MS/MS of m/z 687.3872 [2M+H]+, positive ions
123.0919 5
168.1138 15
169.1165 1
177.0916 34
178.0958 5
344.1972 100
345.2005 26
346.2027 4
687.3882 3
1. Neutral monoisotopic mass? 343.1896
2. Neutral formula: C19H25N3O3
3. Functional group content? amide, benzene ring, pyrazole
4. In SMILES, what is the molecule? Cc1n[nH]c(C)c1C(C)C(=O)NC(C)(C)c1ccc2c(c1)OCCO2
5. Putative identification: N-[2-(2,3-dihydro-1,4-benzodioxin-6-yl)propan-2-yl]-2-(3,5-dimethyl-1H-pyrazol-4-yl)propanamide
6. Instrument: Bruker timsTOF Pro 2
7. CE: stepped 20/40/60 eV
8. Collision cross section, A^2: 257.2
